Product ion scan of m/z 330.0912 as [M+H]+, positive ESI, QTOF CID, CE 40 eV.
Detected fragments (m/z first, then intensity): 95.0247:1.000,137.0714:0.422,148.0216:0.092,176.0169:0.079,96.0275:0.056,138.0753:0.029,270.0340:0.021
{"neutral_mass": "329.0834", "precursor_ion": "C16H16N3O3S+", "fragments": "176.0169 C9H6NOS+; 148.0216 C8H6NS+; 137.0714 C7H9N2O+; 95.0247 C4H3N2O+", "formula": "C16H15N3O3S", "rdbe": "11", "groups": "carboxylic acid, amide, benzene ring, thiophene, pyrazole", "name": "5-[1-(propan-2-yl)-1H-pyrazole-3-amido]-1-benzothiophene-2-carboxylic acid", "smiles": "CC(C)n1ccc(C(=O)Nc2ccc3sc(C(=O)O)cc3c2)n1"}
